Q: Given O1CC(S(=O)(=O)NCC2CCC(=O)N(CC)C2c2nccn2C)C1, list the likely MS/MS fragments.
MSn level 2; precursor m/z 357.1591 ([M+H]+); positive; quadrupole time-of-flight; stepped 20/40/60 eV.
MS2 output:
83.061 10
133.077 18
138.092 22
163.089 13
208.146 12
220.145 14
312.102 39
357.159 100
CCS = 179.8
